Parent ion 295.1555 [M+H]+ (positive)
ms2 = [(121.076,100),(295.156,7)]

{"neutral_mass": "294.1481", "candidate_formulas": "C17H18N4O (+0.6 ppm), C13H23FO6 (+1.2 ppm), C14H27FOS2 (-1.7 ppm); 9 CHNOPSFCl formulas within 5 ppm", "formula": "C17H18N4O", "precursor_ion": "C17H19N4O+", "fragments": "121.076 C7H9N2+", "smiles": "O=C(Cn1ccc2ccccc21)NC1CCn2ccnc2C1", "instrument": "Orbitrap ID-X", "collision_energy": "NCE 30"}
